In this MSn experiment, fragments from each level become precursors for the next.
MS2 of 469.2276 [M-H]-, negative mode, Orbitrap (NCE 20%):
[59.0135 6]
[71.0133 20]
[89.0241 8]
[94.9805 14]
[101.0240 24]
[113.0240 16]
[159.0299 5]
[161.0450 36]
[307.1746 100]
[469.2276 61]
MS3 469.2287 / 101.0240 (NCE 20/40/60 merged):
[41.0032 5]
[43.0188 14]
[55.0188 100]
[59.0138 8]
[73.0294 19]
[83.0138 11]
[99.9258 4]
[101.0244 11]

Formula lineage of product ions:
C20H37O12-, minus C16H32O9 gives C4H5O3-
MolecularFormula: C20H38O12
Propose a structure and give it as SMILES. CC(C)CCC(O)CCOC1OC(CO)C(O)C(O)C1OC1OC(CO)C(O)C(O)C1O
